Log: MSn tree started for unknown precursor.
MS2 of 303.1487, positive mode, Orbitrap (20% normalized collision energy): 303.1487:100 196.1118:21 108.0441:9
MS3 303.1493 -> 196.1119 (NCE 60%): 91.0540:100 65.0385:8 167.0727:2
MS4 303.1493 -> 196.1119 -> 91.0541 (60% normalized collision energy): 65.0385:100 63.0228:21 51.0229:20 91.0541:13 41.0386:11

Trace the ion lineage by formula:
C20H19N2O+ -(C6H5NO)-> C14H14N+ -(C7H7N)-> C7H7+
Q: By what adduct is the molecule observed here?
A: [M+H]+
Q: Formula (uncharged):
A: C20H18N2O
Q: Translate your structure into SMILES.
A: O=C(c1cccnc1)N(Cc1ccccc1)Cc1ccccc1
Q: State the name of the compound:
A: N,N-dibenzylpyridine-3-carboxamide
